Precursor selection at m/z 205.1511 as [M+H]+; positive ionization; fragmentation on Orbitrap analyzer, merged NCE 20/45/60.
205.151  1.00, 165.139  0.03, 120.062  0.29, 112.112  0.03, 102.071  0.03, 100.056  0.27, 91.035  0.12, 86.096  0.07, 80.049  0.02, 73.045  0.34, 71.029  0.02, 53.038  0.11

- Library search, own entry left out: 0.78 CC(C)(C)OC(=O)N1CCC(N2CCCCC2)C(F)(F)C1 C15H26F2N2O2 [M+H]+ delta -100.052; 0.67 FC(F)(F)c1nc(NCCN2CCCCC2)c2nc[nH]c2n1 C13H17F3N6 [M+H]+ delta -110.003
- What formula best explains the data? C10H18F2N2
- Peak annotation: 120.062 C5H8F2N+; 112.112 C7H14N+; 102.071 C5H9FN+; 100.056 C5H7FN+; 91.035 C4H5F2+; 86.096 C5H12N+; 73.045 C4H6F+; 53.038 C4H5+
- Structural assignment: C1CCCCN1C1CCNCC1(F)F
- Best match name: 3',3'-Difluoro-1,4'-bipiperidine
